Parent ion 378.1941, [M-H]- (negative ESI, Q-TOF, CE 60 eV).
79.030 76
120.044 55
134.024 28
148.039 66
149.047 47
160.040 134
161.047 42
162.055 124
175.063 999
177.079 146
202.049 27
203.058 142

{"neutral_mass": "379.2008", "formula": "C21H25N5O2", "fragments": "203.058 C9H7N4O2-; 177.079 C8H9N4O-; 175.063 C8H7N4O-", "smiles": "Cn1ncc2c(=O)[nH]c(CCC(=O)NC3CCC(C)(C)c4ccccc43)nc21"}
